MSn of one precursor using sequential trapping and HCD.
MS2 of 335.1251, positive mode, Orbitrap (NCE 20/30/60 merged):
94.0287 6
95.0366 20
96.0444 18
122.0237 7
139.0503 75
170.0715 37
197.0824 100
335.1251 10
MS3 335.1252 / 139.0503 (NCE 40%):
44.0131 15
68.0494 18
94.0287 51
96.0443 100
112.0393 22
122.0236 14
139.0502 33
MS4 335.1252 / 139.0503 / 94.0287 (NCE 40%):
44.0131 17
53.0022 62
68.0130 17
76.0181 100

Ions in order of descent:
C17H15N6O2+, minus C11H8N4 gives C6H7N2O2+, minus CH3NO gives C5H4NO+
adduct: [M+H]+
formula: C17H14N6O2
smiles: Cn1nc(-c2ccccc2)c2c(NC(=O)c3cncc(O)c3)[nH]nc21
